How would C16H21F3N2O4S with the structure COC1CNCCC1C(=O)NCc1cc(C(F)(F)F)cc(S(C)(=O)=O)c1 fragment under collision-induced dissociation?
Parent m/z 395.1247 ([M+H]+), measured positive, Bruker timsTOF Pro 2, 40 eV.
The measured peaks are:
- major (>30%): 82.066
- moderate (5-30%): 80.050 / 110.061 / 142.087 / 237.020 / 334.073 / 363.098
- minor (<5%): 84.081 / 126.080
CCS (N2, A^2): 180.8
